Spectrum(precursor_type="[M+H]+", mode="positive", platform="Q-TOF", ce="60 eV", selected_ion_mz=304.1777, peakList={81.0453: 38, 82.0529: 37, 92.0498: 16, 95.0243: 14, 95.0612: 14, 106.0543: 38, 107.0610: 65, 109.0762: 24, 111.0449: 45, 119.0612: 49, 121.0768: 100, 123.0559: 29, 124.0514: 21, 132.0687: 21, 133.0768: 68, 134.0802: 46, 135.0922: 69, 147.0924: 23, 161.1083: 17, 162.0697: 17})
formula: C15H21N5O2
smiles: CCn1ccnc1C1OCCCC1C(=O)Nc1ccn(C)n1
